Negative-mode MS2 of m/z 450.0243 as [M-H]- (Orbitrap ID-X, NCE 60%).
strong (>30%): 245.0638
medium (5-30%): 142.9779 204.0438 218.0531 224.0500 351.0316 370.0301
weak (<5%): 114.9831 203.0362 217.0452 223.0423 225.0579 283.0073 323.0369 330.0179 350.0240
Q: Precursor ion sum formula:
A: C18H11ClF2N5O3S-
Q: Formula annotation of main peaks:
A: 245.0638 C12H7F2N4-; 225.0579 C12H6FN4-; 223.0423 C12H4FN4-; 203.0362 C12H3N4-
Q: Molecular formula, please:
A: C18H12ClF2N5O3S
Q: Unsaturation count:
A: 14
Q: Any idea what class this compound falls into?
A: Pyridines and derivatives / Pyridinesulfonamides
Q: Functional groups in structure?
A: methoxy, aniline nitrogen, sulfonamide, benzene ring, pyridine, pyrimidine, aryl fluoride
Q: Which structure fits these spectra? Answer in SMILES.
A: COc1ncc(Cl)cc1S(=O)(=O)Nc1ccc(F)c(C#Cc2cnc(N)nc2)c1F
Q: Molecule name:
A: GCN2iB
